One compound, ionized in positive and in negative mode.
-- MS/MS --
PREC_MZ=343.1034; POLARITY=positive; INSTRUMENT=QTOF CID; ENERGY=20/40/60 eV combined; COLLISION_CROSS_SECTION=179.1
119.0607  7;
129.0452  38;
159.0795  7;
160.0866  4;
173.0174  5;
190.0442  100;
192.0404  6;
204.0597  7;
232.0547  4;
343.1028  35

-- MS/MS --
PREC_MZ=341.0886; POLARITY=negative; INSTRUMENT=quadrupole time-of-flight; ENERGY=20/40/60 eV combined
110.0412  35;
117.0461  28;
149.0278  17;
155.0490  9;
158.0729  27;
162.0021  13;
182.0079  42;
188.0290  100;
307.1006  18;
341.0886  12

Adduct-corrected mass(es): 342.0961 from 343.1034 as [M+H]+, 342.0959 from 341.0886 as [M-H]-.
{"formula": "C17H15FN4OS", "fragments": "from the [M+H]+ precursor, 232.0547 C11H10N3OS+; 160.0866 C9H10N3+; 129.0452 C8H5N2+", "smiles": "Nc1nc(CSCC(=O)Nc2cccc(F)c2)nc2ccccc12"}
